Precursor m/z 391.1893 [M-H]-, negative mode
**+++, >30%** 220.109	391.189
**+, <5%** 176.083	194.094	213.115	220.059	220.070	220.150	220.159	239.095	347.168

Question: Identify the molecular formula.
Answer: C21H24N6O2
Question: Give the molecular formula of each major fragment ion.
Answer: 220.109 C11H14N3O2-
Question: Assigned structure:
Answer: CC1Cc2c(C(=O)N3CCn4c(Cc5ccccc5)nnc4C3)n[nH]c2C(C)O1
Question: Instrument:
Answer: Orbitrap ID-X
Question: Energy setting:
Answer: NCE 20%
